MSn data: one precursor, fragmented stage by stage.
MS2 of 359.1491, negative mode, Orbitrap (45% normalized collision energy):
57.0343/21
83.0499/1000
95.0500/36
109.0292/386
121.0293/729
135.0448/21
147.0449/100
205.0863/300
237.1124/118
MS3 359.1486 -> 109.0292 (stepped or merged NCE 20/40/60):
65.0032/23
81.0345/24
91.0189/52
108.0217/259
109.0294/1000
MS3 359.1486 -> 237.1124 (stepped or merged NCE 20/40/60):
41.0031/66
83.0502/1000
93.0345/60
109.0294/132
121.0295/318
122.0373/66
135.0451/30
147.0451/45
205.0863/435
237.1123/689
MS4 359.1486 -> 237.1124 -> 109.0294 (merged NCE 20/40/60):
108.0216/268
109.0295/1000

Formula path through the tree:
C20H23O6- -(C14H18O4)-> C6H5O2-
C20H23O6- -(C7H6O2)-> C13H17O4- -(C7H12O2)-> C6H5O2-
{"adduct": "[M-H]-", "formula": "C20H24O6", "class": "Linear diarylheptanoids", "smiles": "COC(CCC(=O)CCc1ccc(O)c(O)c1)Cc1ccc(O)c(O)c1"}
